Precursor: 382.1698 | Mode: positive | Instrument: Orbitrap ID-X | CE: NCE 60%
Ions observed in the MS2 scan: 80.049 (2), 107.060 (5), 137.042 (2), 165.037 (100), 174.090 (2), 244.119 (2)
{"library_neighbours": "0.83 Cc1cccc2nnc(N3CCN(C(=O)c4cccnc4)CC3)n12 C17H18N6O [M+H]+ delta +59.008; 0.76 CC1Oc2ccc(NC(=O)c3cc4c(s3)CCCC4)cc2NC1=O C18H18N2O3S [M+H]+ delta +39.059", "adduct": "[M+H]+", "neutral_mass": "381.1623", "formula": "C20H23N5OS", "groups": "amide; pyridine; piperazine; thiophene", "smiles": "Cc1cccc2nnc(N3CCN(C(=O)c4cc5c(s4)CCCC5)CC3)n12", "name": "1-{5-METHYL-[1,2,4]TRIAZOLO[4,3-A]PYRIDIN-3-YL}-4-(4,5,6,7-TETRAHYDRO-1-BENZOTHIOPHENE-2-CARBONYL)PIPERAZINE"}
